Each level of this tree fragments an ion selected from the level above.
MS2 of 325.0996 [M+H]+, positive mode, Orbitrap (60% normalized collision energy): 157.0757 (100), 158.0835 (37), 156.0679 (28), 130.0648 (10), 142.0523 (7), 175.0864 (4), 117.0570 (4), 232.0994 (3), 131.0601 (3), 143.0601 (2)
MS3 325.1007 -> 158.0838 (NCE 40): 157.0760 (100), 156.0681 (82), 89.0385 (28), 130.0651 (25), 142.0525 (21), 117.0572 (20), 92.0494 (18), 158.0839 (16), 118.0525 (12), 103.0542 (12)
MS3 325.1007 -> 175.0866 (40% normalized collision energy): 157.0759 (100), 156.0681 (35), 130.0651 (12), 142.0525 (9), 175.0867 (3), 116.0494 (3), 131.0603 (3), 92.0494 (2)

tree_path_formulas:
C18H17N2O2S+ -(C8H7O2S)-> C10H10N2+
Question: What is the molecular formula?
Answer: C18H16N2O2S
Question: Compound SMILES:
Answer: COC(=O)c1ccccc1SCc1nc2ccccc2nc1C
